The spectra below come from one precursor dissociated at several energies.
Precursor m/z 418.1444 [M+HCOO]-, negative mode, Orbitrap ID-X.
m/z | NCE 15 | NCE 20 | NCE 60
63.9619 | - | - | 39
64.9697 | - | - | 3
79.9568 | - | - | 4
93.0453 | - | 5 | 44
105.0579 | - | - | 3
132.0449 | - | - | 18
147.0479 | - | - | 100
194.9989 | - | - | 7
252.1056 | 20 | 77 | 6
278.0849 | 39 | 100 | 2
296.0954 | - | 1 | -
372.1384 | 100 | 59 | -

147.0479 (C6H11O2S-) becomes the base peak at high energy, while 372.1384 (C19H22N3O3S-) holds that role at low energy.
- Can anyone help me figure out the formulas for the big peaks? 372.1384 C19H22N3O3S-; 278.0849 C14H16NO3S-; 252.1056 C13H18NO2S-; 147.0479 C6H11O2S-; 132.0449 C8H6NO-; 93.0453 C5H5N2-; 63.9619 O2S-
- Composition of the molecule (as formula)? C19H23N3O3S
- What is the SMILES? O=C(Nc1cccnc1)Nc1cccc(CS(=O)(=O)C2CCCCC2)c1
